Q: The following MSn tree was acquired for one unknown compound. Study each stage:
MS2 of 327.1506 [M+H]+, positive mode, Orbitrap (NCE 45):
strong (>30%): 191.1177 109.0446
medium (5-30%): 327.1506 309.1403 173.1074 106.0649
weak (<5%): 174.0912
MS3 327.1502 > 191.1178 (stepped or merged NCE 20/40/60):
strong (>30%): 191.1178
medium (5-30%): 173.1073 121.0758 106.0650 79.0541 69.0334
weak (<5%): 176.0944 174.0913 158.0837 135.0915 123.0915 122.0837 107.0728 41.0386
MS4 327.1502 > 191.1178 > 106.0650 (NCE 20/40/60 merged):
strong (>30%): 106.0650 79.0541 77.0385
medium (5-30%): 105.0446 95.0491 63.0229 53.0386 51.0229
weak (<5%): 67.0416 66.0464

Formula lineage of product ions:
C19H20FN2O2+ -(C8H5FO)-> C11H15N2O+ -(C4H7NO)-> C7H8N+
1. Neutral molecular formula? C19H19FN2O2
2. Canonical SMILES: Cc1ccc(NC(=O)Cc2ccc(F)cc2)cc1N1CCCC1=O
3. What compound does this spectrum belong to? 2-(4-fluorophenyl)-N-[4-methyl-3-(2-oxopyrrolidin-1-yl)phenyl]acetamide
